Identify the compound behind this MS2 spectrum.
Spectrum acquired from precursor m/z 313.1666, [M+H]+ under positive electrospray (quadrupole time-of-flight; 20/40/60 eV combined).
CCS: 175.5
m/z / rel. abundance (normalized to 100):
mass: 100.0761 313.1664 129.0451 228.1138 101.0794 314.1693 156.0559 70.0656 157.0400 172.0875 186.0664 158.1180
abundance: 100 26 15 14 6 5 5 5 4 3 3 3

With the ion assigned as [M+H]+, the free molecule has mass 313.1666 - 1.0073 = 312.1593.
There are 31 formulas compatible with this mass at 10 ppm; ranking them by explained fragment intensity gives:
C17H20N4O2 +2.2 ppm, 93%
C8H22FN8O2P +1.9 ppm, 84%
C10H17FN10O +7.2 ppm, 84%
C9H24N6O4S +4.3 ppm, 78%
C9H22ClFN8O +1.3 ppm, 74%
Top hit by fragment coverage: C17H20N4O2 [+2.2 ppm, RDBE 10]
Major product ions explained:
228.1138 C13H14N3O+, loss of C4H7NO
172.0875 C10H10N3+, loss of C7H11NO2
157.0400 C9H5N2O+, loss of C8H16N2O
156.0559 C9H6N3+, loss of C8H15NO2
129.0451 C8H5N2+, loss of C9H16N2O2
100.0761 C5H10NO+, loss of C12H11N3O; methylene-morpholinium
70.0656 C4H8N+, loss of C13H13N3O2
Thus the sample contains 8-{3-[(morpholin-4-yl)methyl]azetidine-1-carbonyl}-1,7-naphthyridine (C17H20N4O2), drawn as O=C(c1nccc2cccnc12)N1CC(CN2CCOCC2)C1.
